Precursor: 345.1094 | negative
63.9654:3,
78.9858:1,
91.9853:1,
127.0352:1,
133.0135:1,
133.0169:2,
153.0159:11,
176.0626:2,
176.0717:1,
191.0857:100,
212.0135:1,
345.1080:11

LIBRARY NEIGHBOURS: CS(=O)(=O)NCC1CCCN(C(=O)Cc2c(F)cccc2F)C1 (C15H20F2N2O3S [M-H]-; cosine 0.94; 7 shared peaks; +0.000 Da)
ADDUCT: [M-H]-
FORMULA: C15H20F2N2O3S
FRAGMENTS: 191.0857 C7H15N2O2S-; 153.0159 C8H3F2O-
GROUPS: amide; sulfonamide; benzene ring; piperidine; aryl fluoride
SMILES: CS(=O)(=O)NCC1CCCN(C(=O)Cc2cc(F)ccc2F)C1
INSTRUMENT: Bruker timsTOF Pro 2
COLLISION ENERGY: stepped 20/40/60 eV
CCS: 188.0
